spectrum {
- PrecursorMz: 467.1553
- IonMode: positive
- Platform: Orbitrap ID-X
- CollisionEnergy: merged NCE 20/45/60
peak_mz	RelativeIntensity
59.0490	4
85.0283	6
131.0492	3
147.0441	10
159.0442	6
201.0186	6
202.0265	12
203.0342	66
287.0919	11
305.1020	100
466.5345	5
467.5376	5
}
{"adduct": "[M+H]+", "formula": "C22H26O11", "class": "Furanocoumarins", "smiles": "CC(C)(OC1OC(CO)C(O)C(O)C1O)C(O)COc1c2ccoc2cc2oc(=O)ccc12", "reported_from": "Prangos pabularia"}
